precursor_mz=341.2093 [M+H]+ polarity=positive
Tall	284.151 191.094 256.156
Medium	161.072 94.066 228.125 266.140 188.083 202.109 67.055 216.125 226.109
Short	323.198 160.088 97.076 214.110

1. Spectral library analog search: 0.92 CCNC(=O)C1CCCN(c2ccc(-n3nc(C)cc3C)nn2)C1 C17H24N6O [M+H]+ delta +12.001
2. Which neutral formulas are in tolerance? C18H24N6O (+2.5 ppm), C14H32N2O5S (-3.4 ppm), C22H28O3 (-5.4 ppm), C16H34Cl2N2O (-8.2 ppm), C12H29ClN6O3 (+9.0 ppm); 33 CHNOPSFCl formulas within 10 ppm
3. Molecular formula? C18H24N6O
4. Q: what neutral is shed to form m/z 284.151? C3H7N
5. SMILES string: Cc1cc(C)n(-c2ccc(N3CCCC(C(=O)NC4CC4)C3)nn2)n1
6. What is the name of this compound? N-cyclopropyl-1-[6-(3,5-dimethyl-1H-pyrazol-1-yl)pyridazin-3-yl]piperidine-3-carboxamide
7. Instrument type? Bruker timsTOF Pro 2
8. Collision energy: 40 eV
9. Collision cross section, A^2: 187.7
